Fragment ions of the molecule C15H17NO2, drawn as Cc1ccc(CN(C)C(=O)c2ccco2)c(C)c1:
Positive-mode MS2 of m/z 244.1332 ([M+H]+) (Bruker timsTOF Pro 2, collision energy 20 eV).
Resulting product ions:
119.0865, int 100 = C9H11+; 95.0139, int 10 = C5H3O2+; 138.0560, int 7 = C7H8NO2+
